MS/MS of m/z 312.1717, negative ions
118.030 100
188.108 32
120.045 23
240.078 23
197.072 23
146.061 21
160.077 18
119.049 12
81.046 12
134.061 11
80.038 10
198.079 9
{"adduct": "[M-H]-", "candidate_formulas": "C18H23N3O2 (-0.2 ppm), C11H28FN5S2 (+6.3 ppm), C16H22F3N3 (+7.6 ppm); 26 CHNOPSFCl formulas within 10 ppm", "formula": "C18H23N3O2", "precursor_ion": "C18H22N3O2-", "fragments": "240.078 C13H10N3O2-, 197.072 C12H9N2O-, 188.108 C12H14NO-, 160.077 C10H10NO-, 146.061 C9H8NO-", "name": "2-(4-methoxyphenyl)-1-(2-methyl-1H-imidazole-4-carbonyl)azepane", "smiles": "COc1ccc(C2CCCCCN2C(=O)c2c[nH]c(C)n2)cc1", "instrument": "Bruker timsTOF Pro 2", "collision_energy": "60 eV", "ccs": "183.5"}
